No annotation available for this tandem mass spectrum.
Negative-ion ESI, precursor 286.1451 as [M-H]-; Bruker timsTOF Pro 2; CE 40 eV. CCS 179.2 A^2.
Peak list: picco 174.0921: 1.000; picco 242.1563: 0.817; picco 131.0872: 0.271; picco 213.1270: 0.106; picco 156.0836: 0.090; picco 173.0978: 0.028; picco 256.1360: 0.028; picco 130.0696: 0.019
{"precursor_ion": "C17H20NO3-", "formula": "C17H21NO3", "name": "3-methyl-1-(5,6,7,8-tetrahydronaphthalene-2-carbonyl)pyrrolidine-3-carboxylic acid", "smiles": "CC1(C(=O)O)CCN(C(=O)c2ccc3c(c2)CCCC3)C1"}
